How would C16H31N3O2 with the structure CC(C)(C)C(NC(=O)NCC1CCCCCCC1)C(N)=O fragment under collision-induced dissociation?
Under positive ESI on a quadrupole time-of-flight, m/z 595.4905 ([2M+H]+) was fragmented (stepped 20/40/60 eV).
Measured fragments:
69.070:4[C5H9+] 86.096:88[C5H12N+] 131.118:62[C6H15N2O+] 253.228:24[C15H29N2O+] 281.223:77[C16H29N2O2+] 298.249:100[C16H32N3O2+]
Ion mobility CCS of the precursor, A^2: 254.9
